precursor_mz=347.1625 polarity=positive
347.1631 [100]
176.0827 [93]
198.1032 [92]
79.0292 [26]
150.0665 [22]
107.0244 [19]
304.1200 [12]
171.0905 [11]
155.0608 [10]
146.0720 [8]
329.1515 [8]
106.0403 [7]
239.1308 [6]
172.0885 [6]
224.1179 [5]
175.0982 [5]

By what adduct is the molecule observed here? [M+H]+. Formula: C19H18N6O. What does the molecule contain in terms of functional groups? amide; benzene ring; piperazine; pyrimidine. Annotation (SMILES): O=C(c1cnccn1)N1CCN(c2ccnc(-c3ccccc3)n2)CC1. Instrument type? Bruker timsTOF Pro 2. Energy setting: 40 eV. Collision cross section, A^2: 188.9.
